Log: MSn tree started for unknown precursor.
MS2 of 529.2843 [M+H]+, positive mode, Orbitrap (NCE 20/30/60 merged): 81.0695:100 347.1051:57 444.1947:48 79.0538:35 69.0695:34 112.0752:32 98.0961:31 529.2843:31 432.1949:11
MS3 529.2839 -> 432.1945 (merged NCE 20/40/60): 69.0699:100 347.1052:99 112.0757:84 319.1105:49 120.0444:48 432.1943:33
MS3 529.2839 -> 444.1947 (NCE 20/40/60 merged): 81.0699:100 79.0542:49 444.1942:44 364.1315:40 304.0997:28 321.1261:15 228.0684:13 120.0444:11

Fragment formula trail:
C29H34FN8O+ -(C6H11N)-> C23H23FN7O+
C29H34FN8O+ -(C5H11N)-> C24H23FN7O+
Suggest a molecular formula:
C29H33FN8O
Give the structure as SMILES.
N1(C(=O)c2ccc(Nc3nc(NC4CCC(N)CC4)nc4c3ncn4-c3cccc(F)c3)cc2)CCCCC1
Library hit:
Purfalcamine
